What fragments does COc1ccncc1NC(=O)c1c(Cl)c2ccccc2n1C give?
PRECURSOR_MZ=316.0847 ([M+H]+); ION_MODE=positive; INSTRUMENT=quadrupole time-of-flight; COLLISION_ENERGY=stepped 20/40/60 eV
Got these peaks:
123.000	35
131.074	10	C9H9N+
136.027	17
151.051	58	C7H7N2O2+
164.027	10	C9H7ClN+
166.043	6	C9H9ClN+
192.022	18	C10H7ClNO+
316.086	100	C16H15ClN3O2+
